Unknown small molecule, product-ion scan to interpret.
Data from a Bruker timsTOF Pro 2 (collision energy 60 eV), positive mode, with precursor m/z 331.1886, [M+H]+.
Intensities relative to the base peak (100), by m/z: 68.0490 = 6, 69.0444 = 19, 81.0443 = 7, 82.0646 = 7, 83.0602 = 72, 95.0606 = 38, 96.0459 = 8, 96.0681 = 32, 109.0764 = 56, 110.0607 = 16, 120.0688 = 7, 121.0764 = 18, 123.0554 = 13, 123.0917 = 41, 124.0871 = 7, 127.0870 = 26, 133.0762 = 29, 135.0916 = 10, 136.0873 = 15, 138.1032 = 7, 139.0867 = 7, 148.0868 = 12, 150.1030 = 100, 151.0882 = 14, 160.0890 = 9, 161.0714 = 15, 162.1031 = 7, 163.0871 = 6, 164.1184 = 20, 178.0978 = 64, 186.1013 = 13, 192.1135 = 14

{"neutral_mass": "330.1804", "precursor_ion": "C16H23N6O2+", "formula": "C16H22N6O2", "name": "N-[(2R,3R)-1-methyl-2-(1-methyl-1H-imidazol-2-yl)-6-oxopiperidin-3-yl]-3-(1H-pyrazol-1-yl)propanamide", "smiles": "O=C(CCn1cccn1)NC1CCC(=O)N(C)C1c1nccn1C"}
